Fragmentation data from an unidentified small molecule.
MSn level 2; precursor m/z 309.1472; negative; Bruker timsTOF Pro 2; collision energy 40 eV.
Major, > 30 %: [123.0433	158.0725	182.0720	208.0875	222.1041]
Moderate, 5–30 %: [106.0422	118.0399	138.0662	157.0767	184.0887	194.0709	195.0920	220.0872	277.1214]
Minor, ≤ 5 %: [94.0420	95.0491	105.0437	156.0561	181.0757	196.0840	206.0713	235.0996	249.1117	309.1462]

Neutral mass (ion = [M-H]-): 309.1472 + 1.0073 = 310.1545 Da.
Neutral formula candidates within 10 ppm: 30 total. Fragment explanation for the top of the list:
C16H18N6O +0.9 ppm, 99%
C13H19FN6O2 -2.8 ppm, 78%
C14H23N4O2P -4.5 ppm, 74%
C15H23ClN4O -5.0 ppm, 73%
C20H22O3 -7.8 ppm, 85%
m/z 138.0662 fits C16H18N6O (as C6H8N3O-) and rules out C20H22O3.
Assigned: C16H18N6O; ppm error +0.9; rings + double bonds 11.
Fragment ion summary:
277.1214 C15H13N6-, loss of methanol (CH4O)
222.1041 C14H12N3-, loss of C2H5N3O
208.0875 C13H10N3-, loss of C3H7N3O
182.0720 C11H8N3-, loss of C5H9N3O
158.0725 C9H8N3-, loss of C7H9N3O
157.0767 C10H9N2-, loss of C6H8N4O
138.0662 C6H8N3O-, loss of C10H9N3
118.0399 C6H4N3-, loss of C10H13N3O
106.0422 C5H4N3-, loss of C11H13N3O
Matched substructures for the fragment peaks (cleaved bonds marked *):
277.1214 *C1CN(c2nc3c(cc2C#N)CCC3)CC1c1c[nH]nn1
208.0875 *C1CN(c2nc3c(cc2C#N)CCC3)CC1*
182.0720 *CN(C*)c1nc2c(cc1C#N)CCC2
158.0725 *N(*)c1nc2c(cc1C#N)CCC2
Record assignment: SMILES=COC1CN(c2nc3c(cc2C#N)CCC3)CC1c1c[nH]nn1; formula=C16H18N6O
Chiral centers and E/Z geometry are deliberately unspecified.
